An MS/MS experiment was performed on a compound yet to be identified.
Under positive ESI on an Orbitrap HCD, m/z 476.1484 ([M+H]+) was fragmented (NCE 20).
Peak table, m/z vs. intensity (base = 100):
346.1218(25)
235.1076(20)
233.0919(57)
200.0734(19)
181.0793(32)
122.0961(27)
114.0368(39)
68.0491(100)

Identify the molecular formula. C22H25N3O7S. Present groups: carboxylic acid, amide, lactam, alcohol, secondary amine, thioether, benzene ring. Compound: Ertapenem. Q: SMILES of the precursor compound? CC(O)C1C(=O)N2C(C(=O)O)=C(SC3CNC(C(=O)Nc4cccc(C(=O)O)c4)C3)C(C)C12.
